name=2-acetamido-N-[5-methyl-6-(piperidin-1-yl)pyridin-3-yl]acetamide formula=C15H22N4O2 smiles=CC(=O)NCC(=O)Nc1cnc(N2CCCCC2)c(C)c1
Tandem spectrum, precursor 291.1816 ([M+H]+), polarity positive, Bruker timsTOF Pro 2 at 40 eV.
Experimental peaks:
| mz | height | ion |
| :--- | :--- | :--- |
| 84.081 | 0.06 | C5H10N+ |
| 123.079 | 0.15 |  |
| 124.087 | 0.11 |  |
| 136.087 | 0.24 | C7H10N3+ |
| 148.087 | 0.11 | C8H10N3+ |
| 162.103 | 0.07 | C9H12N3+ |
| 178.098 | 0.04 | C9H12N3O+ |
| 190.135 | 0.31 | C11H16N3+ |
| 192.150 | 1.00 | C11H18N3+ |
| 193.109 | 0.05 | C9H13N4O+ |
| 202.135 | 0.15 | C12H16N3+ |
| 204.150 | 0.29 | C12H18N3+ |
| 217.120 | 0.08 |  |
| 218.128 | 0.05 | C12H16N3O+ |
| 232.145 | 0.08 | C13H18N3O+ |
| 234.161 | 0.08 | C13H20N3O+ |
| 245.177 | 0.06 | C14H21N4+ |
| 247.156 | 0.08 | C13H19N4O+ |
| 249.171 | 0.14 | C13H21N4O+ |
| 289.166 | 0.09 |  |
Ion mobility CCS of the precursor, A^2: 174.2
